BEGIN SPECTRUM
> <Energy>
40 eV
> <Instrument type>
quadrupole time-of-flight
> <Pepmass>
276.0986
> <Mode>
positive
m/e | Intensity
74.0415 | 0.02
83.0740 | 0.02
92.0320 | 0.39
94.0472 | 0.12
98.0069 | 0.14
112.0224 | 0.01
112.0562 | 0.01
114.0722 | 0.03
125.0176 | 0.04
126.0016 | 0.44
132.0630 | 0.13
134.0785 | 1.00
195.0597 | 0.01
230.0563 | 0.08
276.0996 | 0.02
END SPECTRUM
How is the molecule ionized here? [M+H]+
So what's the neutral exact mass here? 275.0904
What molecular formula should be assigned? C11H15F2N3OS
Which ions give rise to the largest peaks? 230.0563 C9H10F2N3S+, 134.0785 C6H10F2N+, 132.0630 C6H8F2N+, 126.0016 C5H4NOS+, 114.0722 C6H9FN+, 94.0472 C3H6F2N+, 92.0320 C3H4F2N+
Structure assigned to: N-[1-(2,2-difluoroethyl)pyrrolidin-3-yl]-5-methyl-1,2-thiazole-3-carboxamide
Deduced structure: Cc1cc(C(=O)NC2CCN(CC(F)F)C2)ns1
